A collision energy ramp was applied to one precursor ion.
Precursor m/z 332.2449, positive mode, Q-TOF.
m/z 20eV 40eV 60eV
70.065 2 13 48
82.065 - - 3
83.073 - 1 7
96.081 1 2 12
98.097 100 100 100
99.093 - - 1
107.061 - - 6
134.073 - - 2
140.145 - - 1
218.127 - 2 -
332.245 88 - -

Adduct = [M+H]+
Fragments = 98.097 C6H12N+; 96.081 C6H10N+; 70.065 C4H8N+
Formula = C18H29N5O
Smiles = N1(C2CCN(C)CC2)CCN(C(=O)c2cc(C)nc(C)n2)CC1C
Name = 2,4-dimethyl-6-[3-methyl-4-(1-methylpiperidin-4-yl)piperazine-1-carbonyl]pyrimidine
